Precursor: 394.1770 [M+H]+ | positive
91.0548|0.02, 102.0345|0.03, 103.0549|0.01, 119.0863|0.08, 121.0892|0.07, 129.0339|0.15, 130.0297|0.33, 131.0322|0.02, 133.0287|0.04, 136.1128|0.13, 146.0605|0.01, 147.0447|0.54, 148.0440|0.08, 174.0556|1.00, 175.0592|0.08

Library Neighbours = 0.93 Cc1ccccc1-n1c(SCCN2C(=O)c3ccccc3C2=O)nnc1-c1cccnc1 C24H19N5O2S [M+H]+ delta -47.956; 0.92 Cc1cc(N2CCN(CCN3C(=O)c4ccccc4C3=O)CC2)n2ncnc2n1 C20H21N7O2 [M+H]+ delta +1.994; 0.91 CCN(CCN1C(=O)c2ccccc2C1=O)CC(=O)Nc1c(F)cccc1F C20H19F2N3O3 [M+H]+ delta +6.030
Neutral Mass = 393.1689
Candidate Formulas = C18H30F2NO2PS (-1.4 ppm), C10H26F3N9S2 (-1.9 ppm), C22H23N3O4 (+2.2 ppm), C14H27N5O6S (+3.9 ppm), C17H29F2N3OS2 (-5.8 ppm); 100 CHNOPSFCl formulas within 10 ppm
Formula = C22H23N3O4
Smiles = Cc1cc(C)c(NC(=O)CNC(=O)C(C)N2C(=O)c3ccccc3C2=O)c(C)c1
Instrument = Bruker timsTOF Pro 2
Collision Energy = 60 eV
Ccs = 195.0
